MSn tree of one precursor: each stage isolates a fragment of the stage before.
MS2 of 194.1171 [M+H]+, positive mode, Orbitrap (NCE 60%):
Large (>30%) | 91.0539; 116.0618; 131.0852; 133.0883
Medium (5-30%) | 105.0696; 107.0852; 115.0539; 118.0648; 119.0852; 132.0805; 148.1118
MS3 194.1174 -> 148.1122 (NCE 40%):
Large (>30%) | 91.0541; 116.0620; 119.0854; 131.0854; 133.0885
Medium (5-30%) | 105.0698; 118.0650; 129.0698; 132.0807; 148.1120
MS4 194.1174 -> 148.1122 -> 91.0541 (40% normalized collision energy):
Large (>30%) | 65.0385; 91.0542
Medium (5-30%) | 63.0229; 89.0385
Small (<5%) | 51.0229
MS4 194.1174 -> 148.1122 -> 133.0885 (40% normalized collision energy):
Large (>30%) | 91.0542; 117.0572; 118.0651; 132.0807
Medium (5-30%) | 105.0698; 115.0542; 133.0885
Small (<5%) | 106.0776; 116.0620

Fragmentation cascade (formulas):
C11H16NO2+ -(CH2O2)-> C10H14N+ -(C3H7N)-> C7H7+
C11H16NO2+ -(CH2O2)-> C10H14N+ -(CH3)-> C9H11N+
Q: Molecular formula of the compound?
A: C11H15NO2
Q: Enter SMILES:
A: Cc1ccc(CC(N)C(=O)O)cc1C
